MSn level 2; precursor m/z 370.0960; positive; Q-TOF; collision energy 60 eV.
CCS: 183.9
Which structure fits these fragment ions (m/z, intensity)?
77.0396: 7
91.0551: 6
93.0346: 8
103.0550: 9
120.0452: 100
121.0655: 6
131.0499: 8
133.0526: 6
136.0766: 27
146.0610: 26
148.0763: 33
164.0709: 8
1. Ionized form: [M+H]+
2. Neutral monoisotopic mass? 369.0880
3. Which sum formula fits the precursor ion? C19H17ClN3O3+
4. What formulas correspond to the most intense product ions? 148.0763 C9H10NO+, 136.0766 C8H10NO+, 120.0452 C7H6NO+
5. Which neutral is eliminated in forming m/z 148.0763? C10H7ClN2O2
6. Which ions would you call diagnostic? 77.0396 = phenyl
7. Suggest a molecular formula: C19H16ClN3O3
8. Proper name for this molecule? 4-{2-[3-(3-chlorophenyl)-1,2,4-oxadiazol-5-yl]ethyl}-2-methyl-3,4-dihydro-2H-1,4-benzoxazin-3-one
9. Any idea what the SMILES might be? CC1Oc2ccccc2N(CCc2nc(-c3cccc(Cl)c3)no2)C1=O
